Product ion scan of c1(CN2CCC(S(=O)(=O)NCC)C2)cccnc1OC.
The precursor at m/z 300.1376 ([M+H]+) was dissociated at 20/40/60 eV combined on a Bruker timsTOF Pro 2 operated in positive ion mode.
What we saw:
| m/z | rel. int. | ion |
|---|---|---|
| 65.0394 | 3 | C5H5+ |
| 78.0345 | 2 | C5H4N+ |
| 92.0500 | 83 | C6H6N+ |
| 94.0657 | 15 | C6H8N+ |
| 122.0607 | 100 | C7H8NO+ |
| 124.0760 | 3 | C7H10NO+ |
| 191.1183 | 3 | C11H15N2O+ |
| 300.1380 | 30 | C13H22N3O3S+ |
